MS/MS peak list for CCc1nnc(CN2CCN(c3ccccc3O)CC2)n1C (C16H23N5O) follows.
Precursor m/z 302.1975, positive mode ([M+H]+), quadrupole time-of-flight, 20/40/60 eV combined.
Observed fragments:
m/e       Int.      Annotation
=============================
70.0653   14        C4H8N+
93.0334   3         C6H5O+
112.0874  3         C5H10N3+
120.0448  15        C7H6NO+
148.0761  16        C9H10NO+
176.0953  14
191.1186  100       C11H15N2O+
302.1974  20        C16H24N5O+
